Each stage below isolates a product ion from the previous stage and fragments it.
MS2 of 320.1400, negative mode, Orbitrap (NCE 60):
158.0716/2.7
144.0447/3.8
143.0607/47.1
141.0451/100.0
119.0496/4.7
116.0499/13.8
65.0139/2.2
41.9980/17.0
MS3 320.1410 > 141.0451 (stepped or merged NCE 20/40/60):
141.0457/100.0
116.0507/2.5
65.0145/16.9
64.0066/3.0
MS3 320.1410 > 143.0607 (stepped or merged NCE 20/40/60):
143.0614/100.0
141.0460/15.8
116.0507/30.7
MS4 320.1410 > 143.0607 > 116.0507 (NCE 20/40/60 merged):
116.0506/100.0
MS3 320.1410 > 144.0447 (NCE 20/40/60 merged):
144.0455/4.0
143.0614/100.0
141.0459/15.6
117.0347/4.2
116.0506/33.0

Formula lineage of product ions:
C19H18N3O2- -(C10H13NO2)-> C9H5N2-
C19H18N3O2- -(C10H11NO2)-> C9H7N2- -(CHN)-> C8H6N-
C19H18N3O2- -(C10H12N2O)-> C9H6NO-
The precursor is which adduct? [M-H]-. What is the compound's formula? C19H19N3O2. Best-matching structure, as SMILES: COc1ccc(CCC(=O)NN=Cc2c[nH]c3ccccc23)cc1.
